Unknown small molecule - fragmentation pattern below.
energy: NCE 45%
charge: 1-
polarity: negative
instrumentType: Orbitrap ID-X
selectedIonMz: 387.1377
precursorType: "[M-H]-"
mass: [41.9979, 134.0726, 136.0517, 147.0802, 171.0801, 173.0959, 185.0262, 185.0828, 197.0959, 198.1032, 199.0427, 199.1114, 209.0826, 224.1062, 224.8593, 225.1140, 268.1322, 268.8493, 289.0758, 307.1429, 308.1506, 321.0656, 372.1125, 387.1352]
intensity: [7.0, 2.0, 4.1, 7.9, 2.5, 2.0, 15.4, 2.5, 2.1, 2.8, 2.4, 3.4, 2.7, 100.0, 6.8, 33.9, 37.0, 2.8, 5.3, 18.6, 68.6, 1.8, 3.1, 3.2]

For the [M-H]- case the neutral comes to 387.1377 + 1.0073 = 388.1450 Da.
Accurate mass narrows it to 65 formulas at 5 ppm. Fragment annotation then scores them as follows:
C10H22F2N8O4S -0.8 ppm, 96%
C20H24N2O4S -1.8 ppm, 96%
C11H26FN6O4PS -2.1 ppm, 96%
C13H21FN8O3S +2.2 ppm, 96%
Parsimony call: C20H24N2O4S (-1.8 ppm, RDBE 10) beats C10H22F2N8O4S, which covers the fragments equally but needs more heteroatom kinds.
Diagnostic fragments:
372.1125 C19H20N2O4S-, loss of a methyl radical (CH3)
185.0262 C8H9O3S-, loss of C12H14N2O
41.9979 CNO-, loss of C19H23NO3S; cyanate
We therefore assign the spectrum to COc1c(C)cc(S(=O)(=O)Nc2ccc(CC(=O)NC3CC3)cc2)cc1C, a compound of formula C20H24N2O4S.
